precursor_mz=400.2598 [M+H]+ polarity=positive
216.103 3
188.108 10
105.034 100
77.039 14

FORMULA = C23H33N3O3
SMILES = C1(C(=O)NC(C)(C)C(=O)NCC2CCCC2)CCCN(C(=O)c2ccccc2)C1
NAME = 2-[(1-benzoylpiperidin-3-yl)formamido]-N-(cyclopentylmethyl)-2-methylpropanamide
INSTRUMENT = Bruker timsTOF Pro 2
COLLISION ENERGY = 60 eV
CCS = 201.2
